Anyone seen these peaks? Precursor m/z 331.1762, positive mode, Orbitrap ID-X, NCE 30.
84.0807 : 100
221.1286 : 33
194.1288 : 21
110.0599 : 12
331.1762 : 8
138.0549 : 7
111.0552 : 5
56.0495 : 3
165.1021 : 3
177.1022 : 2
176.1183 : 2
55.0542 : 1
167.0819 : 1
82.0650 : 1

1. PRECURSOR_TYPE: [M+H]+
2. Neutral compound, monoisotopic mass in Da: 330.1692
3. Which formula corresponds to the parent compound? C17H22N4O3
4. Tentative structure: c1cc(OCC2CCN(C(=O)Cc3c(C)noc3C)C2)nnc1C
